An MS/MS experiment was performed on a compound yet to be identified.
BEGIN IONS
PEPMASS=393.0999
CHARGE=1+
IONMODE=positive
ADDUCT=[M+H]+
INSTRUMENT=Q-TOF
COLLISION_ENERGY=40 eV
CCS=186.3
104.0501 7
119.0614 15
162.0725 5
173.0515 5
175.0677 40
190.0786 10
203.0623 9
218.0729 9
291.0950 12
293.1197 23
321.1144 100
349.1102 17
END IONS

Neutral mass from [M+H]+: 393.0999 - 1.0073 = 392.0926 Da.
184 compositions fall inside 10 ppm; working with C20H13FN4O4 (+1.4 ppm; RDBE 16).
Identify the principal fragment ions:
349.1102 C19H14FN4O2+, loss of carbon dioxide (CO2)
321.1144 C18H14FN4O+, loss of C2O3
293.1197 C17H14FN4+, loss of C3O4
162.0725 C10H9FN+, loss of C10H5N3O4
Here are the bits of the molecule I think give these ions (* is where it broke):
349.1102 *C12CCC(=O)N1c1cc(F)ccc1-c1nc(=O)c(-c3ccccc3)nn12
The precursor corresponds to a C20H13FN4O4 species with structure O=C1CCC2(C(=O)O)N1c1cc(F)ccc1-c1nc(=O)c(-c3ccccc3)nn12.
